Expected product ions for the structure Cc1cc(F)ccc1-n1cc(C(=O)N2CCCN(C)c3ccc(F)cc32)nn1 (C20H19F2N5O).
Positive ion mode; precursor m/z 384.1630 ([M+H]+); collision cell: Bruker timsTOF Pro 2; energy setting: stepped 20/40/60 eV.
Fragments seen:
109.0452 34
136.0560 34
145.0771 14
164.0750 24
165.0825 27
178.0660 17
193.0778 32
201.1028 12
206.0857 23
221.1091 65
265.0934 14
266.0886 20
280.1186 12
292.0887 10
306.1042 28
308.1205 100
321.1279 11
336.1513 40
356.1578 77
384.1639 28
Collision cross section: 188.2
